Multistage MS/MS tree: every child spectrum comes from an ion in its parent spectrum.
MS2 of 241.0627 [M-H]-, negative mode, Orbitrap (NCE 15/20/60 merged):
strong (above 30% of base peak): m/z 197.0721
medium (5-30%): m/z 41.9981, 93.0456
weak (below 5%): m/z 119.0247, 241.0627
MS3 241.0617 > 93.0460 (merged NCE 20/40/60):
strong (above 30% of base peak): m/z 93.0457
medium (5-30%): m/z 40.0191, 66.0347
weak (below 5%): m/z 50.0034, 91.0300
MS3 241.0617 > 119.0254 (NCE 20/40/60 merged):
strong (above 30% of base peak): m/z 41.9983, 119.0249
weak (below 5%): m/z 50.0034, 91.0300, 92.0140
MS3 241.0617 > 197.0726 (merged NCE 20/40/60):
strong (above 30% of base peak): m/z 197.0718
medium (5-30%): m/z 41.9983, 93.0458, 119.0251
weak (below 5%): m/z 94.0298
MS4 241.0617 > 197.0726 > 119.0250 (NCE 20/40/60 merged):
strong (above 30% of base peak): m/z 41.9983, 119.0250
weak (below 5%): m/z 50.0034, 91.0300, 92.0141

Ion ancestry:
C13H9N2O3- -(C8H4O3)-> C5H5N2-
C13H9N2O3- -(C7H6O2)-> C6H3N2O-
C13H9N2O3- -(CO2)-> C12H9N2O- -(C6H6)-> C6H3N2O-
Q: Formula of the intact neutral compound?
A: C13H10N2O3
Q: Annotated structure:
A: O=C(O)c1ccccc1C(=O)Nc1ccccn1
